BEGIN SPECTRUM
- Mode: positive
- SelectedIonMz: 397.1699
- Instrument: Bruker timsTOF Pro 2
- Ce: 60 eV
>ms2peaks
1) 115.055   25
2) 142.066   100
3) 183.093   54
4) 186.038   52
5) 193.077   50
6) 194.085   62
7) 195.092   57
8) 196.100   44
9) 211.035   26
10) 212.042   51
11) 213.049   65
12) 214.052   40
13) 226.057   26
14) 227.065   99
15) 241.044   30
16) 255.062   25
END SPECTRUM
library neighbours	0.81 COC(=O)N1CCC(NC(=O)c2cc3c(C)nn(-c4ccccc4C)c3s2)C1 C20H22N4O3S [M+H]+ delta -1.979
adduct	[M+H]+
neutral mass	396.1620
formula	C21H24N4O2S
fragments	241.044 C13H9N2OS+; 227.065 C13H11N2S+; 213.049 C12H9N2S+
smiles	c1c(C(=O)NC2CCN(C(C)C)C2=O)sc2c1c(C)nn2-c1ccccc1C
